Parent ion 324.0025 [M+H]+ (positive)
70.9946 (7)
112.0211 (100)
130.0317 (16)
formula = C13H10ClN3OS2
precursor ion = C13H11ClN3OS2+
fragments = 112.0211 C5H6NS+
smiles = Cc1nc(CSc2nnc(-c3ccc(Cl)cc3)o2)cs1
instrument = Orbitrap ID-X
collision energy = 30% (normalized)
